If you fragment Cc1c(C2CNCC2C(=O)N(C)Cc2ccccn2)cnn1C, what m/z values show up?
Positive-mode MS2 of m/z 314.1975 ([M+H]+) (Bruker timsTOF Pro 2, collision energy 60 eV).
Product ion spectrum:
> 80.050 0.19 = C5H6N+
> 92.051 0.47 = C6H6N+
> 94.066 0.07 = C6H8N+
> 95.061 0.03 = C5H7N2+
> 96.082 0.03
> 105.046 0.04 = C6H5N2+
> 107.061 0.06 = C6H7N2+
> 109.077 1.00 = C6H9N2+
> 119.061 0.03 = C7H7N2+
> 121.077 0.21 = C7H9N2+
> 123.093 0.40 = C7H11N2+
> 133.078 0.03 = C8H9N2+
> 135.092 0.05 = C8H11N2+
> 138.103 0.12 = C7H12N3+
> 150.104 0.07 = C8H12N3+
> 163.088 0.04 = C9H11N2O+
CCS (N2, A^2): 177.6
